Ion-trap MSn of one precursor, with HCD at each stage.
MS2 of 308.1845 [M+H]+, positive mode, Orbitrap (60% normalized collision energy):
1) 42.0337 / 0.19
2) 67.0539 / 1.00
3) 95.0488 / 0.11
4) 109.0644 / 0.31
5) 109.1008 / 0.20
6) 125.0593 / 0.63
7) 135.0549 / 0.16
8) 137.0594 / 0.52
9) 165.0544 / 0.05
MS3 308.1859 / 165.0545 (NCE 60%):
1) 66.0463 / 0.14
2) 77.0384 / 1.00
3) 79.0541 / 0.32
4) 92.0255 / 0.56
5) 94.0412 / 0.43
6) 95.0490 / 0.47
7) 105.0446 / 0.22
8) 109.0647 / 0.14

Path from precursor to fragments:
C17H26NO4+, minus C8H17NO gives C9H9O3+
Question: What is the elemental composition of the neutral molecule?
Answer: C17H25NO4
Question: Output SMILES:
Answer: COc1cccc(OCC(=O)NCC(O)C2CCCCC2)c1
